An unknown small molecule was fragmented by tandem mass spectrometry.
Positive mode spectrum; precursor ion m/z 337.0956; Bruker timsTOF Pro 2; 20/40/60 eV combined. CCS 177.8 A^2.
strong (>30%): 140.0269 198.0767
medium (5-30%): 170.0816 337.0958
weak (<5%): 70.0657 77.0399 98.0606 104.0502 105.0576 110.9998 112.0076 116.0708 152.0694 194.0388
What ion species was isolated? [M+H]+
How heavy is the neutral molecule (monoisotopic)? 336.0877
Annotated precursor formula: C16H18ClN2O4+
Peak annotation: 198.0767 C9H12NO4+; 170.0816 C8H12NO3+; 140.0269 C7H7ClN+; 112.0076 C6H5Cl+; 110.9998 C6H4Cl+; 105.0576 C7H7N+; 104.0502 C7H6N+; 98.0606 C5H8NO+
What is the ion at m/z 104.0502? C7H6N+
Neutral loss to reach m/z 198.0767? C7H6ClN
Suggest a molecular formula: C16H17ClN2O4
How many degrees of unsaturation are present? 9
Identify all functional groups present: carboxylic acid, amide, lactam, benzene ring, pyrrolidine, aryl chloride
Compound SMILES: O=C(O)C1CCN(C(=O)C2CC(=O)N(c3ccc(Cl)cc3)C2)C1
Compound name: 1-[1-(4-chlorophenyl)-5-oxopyrrolidine-3-carbonyl]pyrrolidine-3-carboxylic acid
